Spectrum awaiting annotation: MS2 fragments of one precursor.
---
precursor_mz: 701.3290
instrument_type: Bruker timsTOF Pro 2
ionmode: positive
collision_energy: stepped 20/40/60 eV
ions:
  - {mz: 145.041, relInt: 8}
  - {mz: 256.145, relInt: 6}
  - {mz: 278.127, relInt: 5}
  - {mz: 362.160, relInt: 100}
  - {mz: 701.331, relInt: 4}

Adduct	[2M+Na]+
Neutral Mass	339.1695
Fragments	362.160 C18H21N5NaO2+; 256.145 C15H18N3O+; 145.041 C8H5N2O+
Formula	C18H21N5O2
Rdbe	11
Smiles	Cc1nc(C2(NC(=O)c3cc4cccn4cn3)CCCCCC2)no1
